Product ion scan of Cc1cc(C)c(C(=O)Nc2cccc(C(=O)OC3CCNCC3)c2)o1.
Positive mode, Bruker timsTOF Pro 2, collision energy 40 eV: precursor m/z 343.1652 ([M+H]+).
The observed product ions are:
82.0663 (2),
84.0815 (100),
123.0447 (77),
143.0720 (3),
144.0812 (4),
146.0239 (4),
158.0972 (5),
168.0815 (3),
172.0763 (8),
186.0913 (6),
196.0766 (3),
199.0632 (16),
200.0706 (36),
214.0868 (10),
242.0816 (90),
260.0924 (13)
CCS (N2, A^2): 184.2
